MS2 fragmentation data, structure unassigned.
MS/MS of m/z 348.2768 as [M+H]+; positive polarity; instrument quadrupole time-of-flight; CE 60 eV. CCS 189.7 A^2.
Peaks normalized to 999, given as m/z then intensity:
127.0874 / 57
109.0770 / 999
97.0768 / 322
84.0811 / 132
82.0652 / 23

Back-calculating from [M+H]+, 348.2768 - 1.0073 yields a neutral mass of 347.2695 Da.
Accurate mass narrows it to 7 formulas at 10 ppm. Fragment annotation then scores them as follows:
C16H34FN5O2 -0.4 ppm, 100%
C17H38N3O2P -1.8 ppm, 100%
C19H33N5O +2.9 ppm, 100%
C19H41NS2 +4.3 ppm, 9%
C16H37N5OS -6.8 ppm, 35%
Fragment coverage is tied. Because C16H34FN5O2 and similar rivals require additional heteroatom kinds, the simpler C19H33N5O is chosen (+2.9 ppm; RDBE 6).
Going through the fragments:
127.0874 C6H11N2O+, loss of C13H23N3
109.0770 C6H9N2+, loss of C13H25N3O
97.0768 C5H9N2+, loss of C14H25N3O
84.0811 C5H10N+, loss of C14H24N4O; tetrahydropyridinium (piperidine type)
Likely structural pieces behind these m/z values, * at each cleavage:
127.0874 *C(=O)NC1CCN(*)CC1
109.0770 *Cc1cnn(C)c1C
97.0768 *c1cnn(C)c1C
84.0811 *C1CCN(*)CC1
Answer: 3-[(1,5-dimethyl-1H-pyrazol-4-yl)methyl]-1-[1-(4-methylcyclohexyl)piperidin-4-yl]urea; C19H33N5O; Cc1c(CNC(=O)NC2CCN(C3CCC(C)CC3)CC2)cnn1C
